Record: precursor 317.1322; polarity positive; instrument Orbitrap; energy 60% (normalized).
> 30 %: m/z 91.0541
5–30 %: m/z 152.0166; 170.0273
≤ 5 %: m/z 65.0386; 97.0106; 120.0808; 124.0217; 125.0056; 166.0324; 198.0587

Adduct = [M+H]+
Candidate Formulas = C17H20N2O2S (+1.2 ppm), C12H15F3N6O (-3.2 ppm), C12H21ClN6S (+3.9 ppm); 25 CHNOPSFCl formulas within 5 ppm
Formula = C17H20N2O2S
Diagnostic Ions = 91.0541 = benzyl/tropylium
Class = Thienopyridines
Smiles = CCOC(=O)c1c(N)sc2c1CCN(Cc1ccccc1)C2
Name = Tinoridine
